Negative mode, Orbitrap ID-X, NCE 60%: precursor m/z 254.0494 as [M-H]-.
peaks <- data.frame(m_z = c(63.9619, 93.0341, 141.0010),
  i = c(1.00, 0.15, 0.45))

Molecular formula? C11H13NO4S
Assign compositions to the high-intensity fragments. 141.0010 C6H5O2S-; 63.9619 O2S-
Which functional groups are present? carboxylic acid, sulfonamide, benzene ring, pyrrolidine
In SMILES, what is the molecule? O=C(O)C1CCCN1S(=O)(=O)c1ccccc1
